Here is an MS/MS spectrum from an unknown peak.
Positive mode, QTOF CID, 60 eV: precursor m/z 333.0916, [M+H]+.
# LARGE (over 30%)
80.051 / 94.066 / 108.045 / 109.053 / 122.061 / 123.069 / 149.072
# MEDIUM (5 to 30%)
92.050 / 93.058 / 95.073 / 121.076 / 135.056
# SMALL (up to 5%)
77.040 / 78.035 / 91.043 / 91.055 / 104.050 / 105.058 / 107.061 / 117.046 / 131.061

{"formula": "C16H16N2O4S", "groups": "aniline nitrogen, sulfonamide, benzene ring, pyridine", "name": "1-(2,3-dihydro-1-benzofuran-7-sulfonyl)-7-methyl-1H,2H,3H-pyrido[2,3-b][1,4]oxazine", "smiles": "Cc1cnc2c(c1)N(S(=O)(=O)c1cccc3c1OCC3)CCO2"}
